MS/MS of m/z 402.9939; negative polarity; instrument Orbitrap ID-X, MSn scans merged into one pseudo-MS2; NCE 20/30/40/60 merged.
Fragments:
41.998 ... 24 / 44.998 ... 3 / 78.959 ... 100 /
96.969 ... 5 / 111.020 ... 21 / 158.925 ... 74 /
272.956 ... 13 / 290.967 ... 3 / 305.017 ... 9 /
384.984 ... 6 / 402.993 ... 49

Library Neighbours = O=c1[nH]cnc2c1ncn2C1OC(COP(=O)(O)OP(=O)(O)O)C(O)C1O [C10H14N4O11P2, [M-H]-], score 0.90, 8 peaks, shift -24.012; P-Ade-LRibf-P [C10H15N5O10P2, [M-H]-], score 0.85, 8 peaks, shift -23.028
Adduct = [M-H]-
Formula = C9H14N2O12P2
Neutral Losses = H2O (water) to 384.984; H3O4P (phosphoric acid) to 305.017
Class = Pyrimidine nucleotides / Pyrimidine ribonucleotides
Groups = alcohol; phosphate; pyrimidine
Smiles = O=c1ccn(C2OC(COP(=O)(O)OP(=O)(O)O)C(O)C2O)c(=O)[nH]1
Name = UDP
Reported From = Homo sapiens, Escherichia coli and 1 more
